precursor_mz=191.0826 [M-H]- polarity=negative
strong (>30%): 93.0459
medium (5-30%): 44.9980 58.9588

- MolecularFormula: C10H12N2O2
- Note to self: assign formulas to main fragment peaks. 93.0459 C5H5N2-; 44.9980 CHO2-
- Which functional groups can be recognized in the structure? carboxylic acid, pyridine, pyrrolidine
- Canonical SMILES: O=C(O)C1CCN(c2ccncc2)C1
- Which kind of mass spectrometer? Orbitrap ID-X
- Which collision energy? 60% (normalized)
